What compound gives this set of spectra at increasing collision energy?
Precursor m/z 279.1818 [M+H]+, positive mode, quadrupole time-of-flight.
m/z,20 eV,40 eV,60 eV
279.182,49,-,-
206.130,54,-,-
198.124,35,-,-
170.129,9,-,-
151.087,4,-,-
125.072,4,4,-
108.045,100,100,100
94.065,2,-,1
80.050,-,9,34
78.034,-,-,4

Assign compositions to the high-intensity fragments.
206.130 C11H16N3O+; 198.124 C9H16N3O2+; 108.045 C6H6NO+; 80.050 C5H6N+
Neutral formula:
C14H22N4O2
Proposed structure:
C1CN(CC(=O)N(C)C)CCN1C(=O)c1cccn1C
